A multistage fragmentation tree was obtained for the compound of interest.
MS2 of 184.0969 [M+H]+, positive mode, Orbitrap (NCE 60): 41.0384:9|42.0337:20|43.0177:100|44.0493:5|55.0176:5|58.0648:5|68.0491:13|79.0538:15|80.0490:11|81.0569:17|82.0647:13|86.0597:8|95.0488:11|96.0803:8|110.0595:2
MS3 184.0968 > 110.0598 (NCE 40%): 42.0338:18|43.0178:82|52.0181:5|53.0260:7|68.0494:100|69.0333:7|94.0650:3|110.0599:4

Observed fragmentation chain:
C9H14NO3+ -(C3H6O2)-> C6H8NO+
Which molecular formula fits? C9H13NO3
Molecule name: 3-(dimethyl-1,2-oxazol-4-yl)-2-methylpropanoic acid
Can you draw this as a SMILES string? Cc1noc(C)c1CC(C)C(=O)O
